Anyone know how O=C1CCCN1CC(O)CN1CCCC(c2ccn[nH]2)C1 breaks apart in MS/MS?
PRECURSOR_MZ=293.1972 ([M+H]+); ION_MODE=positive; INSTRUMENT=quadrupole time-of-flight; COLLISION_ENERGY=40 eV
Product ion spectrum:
70.065[95] C4H8N+;
86.060[53] C4H8NO+;
96.082[53] C6H10N+;
98.061[808] C5H8NO+;
121.076[48] C7H9N2+;
124.076[87] C7H10NO+;
133.077[69] C8H9N2+;
142.087[999] C7H12NO2+;
164.118[55] C9H14N3+;
190.134[469] C11H16N3+
CCS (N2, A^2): 166.8
